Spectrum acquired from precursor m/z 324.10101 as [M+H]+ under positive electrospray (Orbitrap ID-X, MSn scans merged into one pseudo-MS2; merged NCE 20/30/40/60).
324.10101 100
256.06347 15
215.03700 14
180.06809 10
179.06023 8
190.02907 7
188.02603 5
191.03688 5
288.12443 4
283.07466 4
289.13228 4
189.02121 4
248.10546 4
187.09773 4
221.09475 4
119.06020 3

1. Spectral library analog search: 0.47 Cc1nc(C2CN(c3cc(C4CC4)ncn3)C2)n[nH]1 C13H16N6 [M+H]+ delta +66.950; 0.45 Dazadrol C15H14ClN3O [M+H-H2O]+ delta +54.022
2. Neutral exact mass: 323.0938
3. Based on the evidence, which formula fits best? C17H14ClN5
4. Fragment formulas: 289.13228 C17H15N5+, 288.12443 C17H14N5+, 256.06347 C14H11ClN3+, 221.09475 C14H11N3+
5. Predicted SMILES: Cc1cc(-n2ccnc2)n2nc(C)c(-c3ccc(Cl)cc3)c2n1
